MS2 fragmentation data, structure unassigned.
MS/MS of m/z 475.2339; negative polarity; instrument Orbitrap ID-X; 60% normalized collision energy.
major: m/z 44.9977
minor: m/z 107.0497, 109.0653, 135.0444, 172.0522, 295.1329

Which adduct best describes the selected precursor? [M+HCOO]-
Computed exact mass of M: 430.2355
Can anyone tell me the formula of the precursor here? C26H35O8-
Determine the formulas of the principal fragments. 44.9977 CHO2-
Propose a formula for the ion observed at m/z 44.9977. CHO2-
Neutral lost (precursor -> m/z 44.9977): C25H34O6
Which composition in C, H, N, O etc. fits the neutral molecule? C25H34O6
DBE: 9
Structural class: Steroids and steroid derivatives / Hydroxysteroids
functional_groups: ketone; alcohol; steroid-type tetracycle
Connectivity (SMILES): CCCC1OC2CC3C4CCC5=CC(=O)C=CC5(C)C4C(O)CC3(C)C2(C(=O)CO)O1
Which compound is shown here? budesonide
